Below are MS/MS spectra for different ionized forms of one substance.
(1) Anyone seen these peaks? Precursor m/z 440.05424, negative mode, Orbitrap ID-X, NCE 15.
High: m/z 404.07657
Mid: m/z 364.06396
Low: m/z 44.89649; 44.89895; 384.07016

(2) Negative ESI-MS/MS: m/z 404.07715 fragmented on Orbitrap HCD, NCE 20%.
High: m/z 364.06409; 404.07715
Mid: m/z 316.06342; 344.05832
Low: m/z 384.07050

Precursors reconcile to 405.0848 from 440.05424 as [M+Cl]-; 405.0844 from 404.07715 as [M-H]-.
{"formula": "C20H15ClF3N3O", "fragments": "from the [M+Cl]- precursor, 404.07657 C20H14ClF3N3O-; 364.06396 C20H12ClFN3O-", "smiles": "N#Cc1ccc(C2(C3CC3)c3cc(Cl)ccc3NC(=O)N2CC(F)(F)F)cc1"}
